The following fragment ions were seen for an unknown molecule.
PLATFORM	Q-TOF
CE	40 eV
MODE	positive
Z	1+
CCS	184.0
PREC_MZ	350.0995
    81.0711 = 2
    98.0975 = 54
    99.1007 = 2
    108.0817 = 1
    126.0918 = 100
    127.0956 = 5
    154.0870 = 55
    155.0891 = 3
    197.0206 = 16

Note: [M+H]+ assumed; M = 350.0995 - 1.0073 = 349.0922 Da.
Mass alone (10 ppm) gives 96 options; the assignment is C16H19N3O2S2, error +1.0 ppm, RDBE 9.
Fragment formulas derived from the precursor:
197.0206 C8H9N2S2+, loss of C8H11NO2
154.0870 C8H12NO2+, loss of C8H8N2S2
126.0918 C7H12NO+, loss of C9H8N2OS2
98.0975 C6H12N+, loss of C10H8N2O2S2
These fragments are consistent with N-[4-(5-methylthiophen-2-yl)-1,3-thiazol-2-yl]-2-(2-oxoazepan-1-yl)acetamide, C16H19N3O2S2 (Cc1ccc(-c2csc(NC(=O)CN3CCCCCC3=O)n2)s1).
